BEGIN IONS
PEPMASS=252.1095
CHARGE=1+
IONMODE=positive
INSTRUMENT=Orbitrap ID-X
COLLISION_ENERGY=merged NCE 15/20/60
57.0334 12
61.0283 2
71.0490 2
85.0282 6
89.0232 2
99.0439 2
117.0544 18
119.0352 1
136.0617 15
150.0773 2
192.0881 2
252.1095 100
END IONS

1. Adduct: [M+H]+
2. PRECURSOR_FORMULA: C10H14N5O3+
3. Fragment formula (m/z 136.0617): C5H6N5+
4. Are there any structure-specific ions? 136.0617 = protonated adenine
5. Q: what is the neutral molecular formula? C10H13N5O3
6. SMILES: COC(=O)C(O)CCn1cnc2c(N)ncnc21
